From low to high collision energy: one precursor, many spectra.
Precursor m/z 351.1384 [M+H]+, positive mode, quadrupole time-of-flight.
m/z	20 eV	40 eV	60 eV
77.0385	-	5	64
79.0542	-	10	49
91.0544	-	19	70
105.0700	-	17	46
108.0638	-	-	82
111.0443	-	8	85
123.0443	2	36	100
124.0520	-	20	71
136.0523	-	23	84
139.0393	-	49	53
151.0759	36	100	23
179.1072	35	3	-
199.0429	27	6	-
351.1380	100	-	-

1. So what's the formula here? C17H22N2O4S
2. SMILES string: CCOc1cc(S(=O)(=O)Nc2ncccc2C)c(OCC)cc1C
3. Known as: 2,5-diethoxy-4-methyl-N-(3-methylpyridin-2-yl)benzene-1-sulfonamide
